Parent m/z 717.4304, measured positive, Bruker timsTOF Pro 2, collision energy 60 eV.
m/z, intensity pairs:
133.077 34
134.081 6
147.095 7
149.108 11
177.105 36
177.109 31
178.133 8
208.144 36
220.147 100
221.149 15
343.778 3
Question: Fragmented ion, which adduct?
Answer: [2M+H]+
Question: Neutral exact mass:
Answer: 358.2117
Question: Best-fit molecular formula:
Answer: C18H26N6O2
Question: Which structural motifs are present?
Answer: amide; lactam; pyrazole
Question: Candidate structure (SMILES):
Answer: CCN1C(=O)CCC(CNC(=O)c2n[nH]c(C)c2C)C1c1cnn(C)c1
